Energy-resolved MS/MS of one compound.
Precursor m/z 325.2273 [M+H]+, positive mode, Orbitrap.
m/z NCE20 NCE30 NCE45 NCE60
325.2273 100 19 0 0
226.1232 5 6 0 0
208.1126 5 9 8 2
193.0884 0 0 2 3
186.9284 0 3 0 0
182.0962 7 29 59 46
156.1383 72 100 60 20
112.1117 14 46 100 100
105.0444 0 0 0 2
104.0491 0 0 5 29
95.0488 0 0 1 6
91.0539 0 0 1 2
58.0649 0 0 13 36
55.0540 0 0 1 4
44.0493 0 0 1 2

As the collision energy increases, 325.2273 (C21H29N2O+) gives way to 112.1117 (C7H14N+) as the dominant ion.
Fragments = 182.0962 C13H12N+, 156.1383 C9H18NO+, 112.1117 C7H14N+, 104.0491 C7H6N+, 58.0649 C3H8N+
Formula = C21H28N2O
Smiles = OC(CN1CCCCCC1)CN(c1ccccc1)c1ccccc1
